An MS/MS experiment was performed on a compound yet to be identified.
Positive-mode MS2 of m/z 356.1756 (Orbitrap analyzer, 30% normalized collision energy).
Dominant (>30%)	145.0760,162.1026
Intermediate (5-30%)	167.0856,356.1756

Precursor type [M+H]+; M(neutral) = 356.1756 - 1.0073 = 355.1683 Da.
formula_candidates=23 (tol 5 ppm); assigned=C23H21N3O; error=-0.4 ppm; rdbe=15
Peak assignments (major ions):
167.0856 C13H11+, loss of C10H11N3O
162.1026 C9H12N3+, loss of C14H10O
145.0760 C9H9N2+, loss of C14H13NO
Give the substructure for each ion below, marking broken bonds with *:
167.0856 *C(c1ccccc1)c1ccccc1
162.1026 *NCCc1nc2ccccc2[nH]1
145.0760 *CCc1nc2ccccc2[nH]1
Conclusion: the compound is O=C(NCCc1nc2ccccc2[nH]1)C(c1ccccc1)c1ccccc1, formula C23H21N3O.
